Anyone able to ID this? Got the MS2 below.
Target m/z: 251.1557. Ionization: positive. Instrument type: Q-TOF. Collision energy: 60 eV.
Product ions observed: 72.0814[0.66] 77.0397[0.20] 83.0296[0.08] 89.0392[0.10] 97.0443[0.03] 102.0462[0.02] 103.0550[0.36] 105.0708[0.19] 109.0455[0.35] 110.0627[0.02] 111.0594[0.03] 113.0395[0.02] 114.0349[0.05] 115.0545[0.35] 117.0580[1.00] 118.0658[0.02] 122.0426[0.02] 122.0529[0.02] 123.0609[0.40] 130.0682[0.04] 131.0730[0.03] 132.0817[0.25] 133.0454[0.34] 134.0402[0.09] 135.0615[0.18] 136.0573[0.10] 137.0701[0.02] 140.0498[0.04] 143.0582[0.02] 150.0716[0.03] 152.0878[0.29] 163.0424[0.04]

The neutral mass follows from [M+H]+ as 251.1557 - 1.0073 = 250.1484 Da.
Mass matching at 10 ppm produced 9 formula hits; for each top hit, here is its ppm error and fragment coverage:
C14H19FN2O +1.1 ppm, 96%
C17H18N2 +5.7 ppm, 62%
C7H16F2N8 +7.3 ppm, 85%
Most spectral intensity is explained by C14H19FN2O; it sits at +1.1 ppm with RDBE 6.
Given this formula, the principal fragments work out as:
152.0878 C9H11FN+, loss of C5H9NO
135.0615 C9H8F+, loss of C5H12N2O
133.0454 C9H6F+, loss of C5H14N2O
123.0609 C8H8F+, loss of C6H12N2O
115.0545 C9H7+, loss of C5H13FN2O
109.0455 C7H6F+, loss of C7H14N2O; fluorobenzyl
72.0814 C4H10N+, loss of C10H10FNO; valine immonium
Substructures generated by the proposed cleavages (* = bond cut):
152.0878 *N1CCc2c(F)cccc2C1
135.0615 *CCc1c(F)cccc1C*
133.0454 *CCc1c(F)cccc1C*
72.0814 *C(N)C(C)C
The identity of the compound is CC(C)C(N)C(=O)N1CCc2c(F)cccc2C1, formula C14H19FN2O.
